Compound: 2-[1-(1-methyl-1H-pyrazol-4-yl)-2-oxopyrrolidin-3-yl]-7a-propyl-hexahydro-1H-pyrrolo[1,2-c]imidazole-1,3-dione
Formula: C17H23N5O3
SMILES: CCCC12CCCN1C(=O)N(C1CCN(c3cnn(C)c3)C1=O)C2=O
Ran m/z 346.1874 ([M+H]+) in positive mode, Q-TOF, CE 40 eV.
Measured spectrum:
95.0604:4[C5H7N2+] 110.0715:54[C5H8N3+] 112.1123:100[C7H14N+] 136.0506:4[C6H6N3O+] 136.0869:9[C7H10N3+] 140.1067:6[C8H14NO+] 156.1021:10[C8H14NO2+] 164.0821:54[C8H10N3O+] 179.0932:4[C8H11N4O+] 193.1338:7[C11H17N2O+] 207.0880:25[C9H11N4O2+] 346.1873:10[C17H24N5O3+]
Ion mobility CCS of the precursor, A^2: 182.8
